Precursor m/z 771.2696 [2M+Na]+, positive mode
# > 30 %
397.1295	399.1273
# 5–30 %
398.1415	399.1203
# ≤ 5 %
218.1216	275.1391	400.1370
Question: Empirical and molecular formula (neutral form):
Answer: C20H23ClN2O3
Question: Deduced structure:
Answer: CC(C(=O)NC1CCc2cc(Cl)ccc21)N1C(=O)C2CCCCC2C1=O
Question: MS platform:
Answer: Bruker timsTOF Pro 2
Question: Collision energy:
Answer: 40 eV
Question: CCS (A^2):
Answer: 268.8
